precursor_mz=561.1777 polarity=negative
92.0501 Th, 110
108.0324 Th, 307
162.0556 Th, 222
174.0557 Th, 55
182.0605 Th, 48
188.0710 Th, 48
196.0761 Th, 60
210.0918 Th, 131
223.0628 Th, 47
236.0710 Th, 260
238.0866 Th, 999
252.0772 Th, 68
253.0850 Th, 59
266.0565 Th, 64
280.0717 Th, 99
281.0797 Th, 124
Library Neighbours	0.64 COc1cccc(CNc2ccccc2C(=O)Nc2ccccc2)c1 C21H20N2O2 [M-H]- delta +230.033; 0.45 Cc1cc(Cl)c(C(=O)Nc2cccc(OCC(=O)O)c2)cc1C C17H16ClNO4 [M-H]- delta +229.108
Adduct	[M-H]-
Formula	C32H26N4O6
Fragments	238.0866 C15H12NO2-; 236.0710 C15H10NO2-; 210.0918 C14H12NO-; 162.0556 C9H8NO2-; 108.0324 C5H4N2O-
Rdbe	22
Smiles	COc1cc2nccc(Oc3ccc(NC(=O)c4cc5c(n(-c6ccccc6)c4=O)CCCC5=O)nc3)c2cc1OC
Instrument	Orbitrap ID-X
Collision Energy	NCE 60%
